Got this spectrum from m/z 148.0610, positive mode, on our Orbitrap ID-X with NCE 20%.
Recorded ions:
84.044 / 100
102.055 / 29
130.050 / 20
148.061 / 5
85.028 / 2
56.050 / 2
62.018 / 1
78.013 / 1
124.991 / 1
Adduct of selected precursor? [M+H]+
Predicted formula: C5H9NO4
Which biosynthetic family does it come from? Amino acids and Peptides > Small peptides
SMILES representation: C(N)(CCC(=O)O)C(=O)O
Compound: D-glutamic acid
